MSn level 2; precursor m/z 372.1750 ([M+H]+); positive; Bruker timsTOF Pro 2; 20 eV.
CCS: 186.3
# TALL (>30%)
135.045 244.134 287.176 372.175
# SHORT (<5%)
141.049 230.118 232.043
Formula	C20H25N3O2S
Smiles	COc1cccc(C(=O)N2CCC3(CC2)CC3N(C)Cc2nccs2)c1
